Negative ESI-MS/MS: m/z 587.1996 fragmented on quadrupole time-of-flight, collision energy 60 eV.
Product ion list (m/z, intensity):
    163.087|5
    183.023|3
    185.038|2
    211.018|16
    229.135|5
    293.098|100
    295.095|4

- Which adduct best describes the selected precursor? [2M-H]-
- Monoisotopic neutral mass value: 294.1038
- Elemental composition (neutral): C14H18N2O3S
- For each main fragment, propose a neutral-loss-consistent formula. 211.018 C8H7N2O3S-; 183.023 C7H7N2O2S-
- Substructure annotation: amide; sulfonamide; benzene ring
- 2D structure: c1(CNC(=O)CC2C=CCC2)cccc(S(N)(=O)=O)c1
